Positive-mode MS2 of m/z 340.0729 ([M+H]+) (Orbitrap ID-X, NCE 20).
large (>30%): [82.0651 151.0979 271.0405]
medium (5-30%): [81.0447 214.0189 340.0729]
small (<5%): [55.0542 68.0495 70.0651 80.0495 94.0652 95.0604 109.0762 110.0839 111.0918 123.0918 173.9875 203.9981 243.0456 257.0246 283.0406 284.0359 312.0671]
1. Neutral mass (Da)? 339.0654
2. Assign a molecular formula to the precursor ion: C14H16Cl2N5O+
3. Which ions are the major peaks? 271.0405 C12H13Cl2N2O+, 151.0979 C7H11N4+, 94.0652 C6H8N+, 82.0651 C5H8N+, 81.0447 C4H5N2+
4. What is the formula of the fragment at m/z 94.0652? C6H8N+
5. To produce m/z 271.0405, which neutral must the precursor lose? C2H3N3
6. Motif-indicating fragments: 70.0651 = pyrrolinium (proline/pyrrolidine immonium)
7. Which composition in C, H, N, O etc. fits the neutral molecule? C14H15Cl2N5O
8. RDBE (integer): 9
9. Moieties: amide; tertiary amine; benzene ring; pyrrolidine; aryl chloride
10. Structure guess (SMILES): O=C(CN1CCC(n2ccnn2)C1)Nc1ccc(Cl)cc1Cl
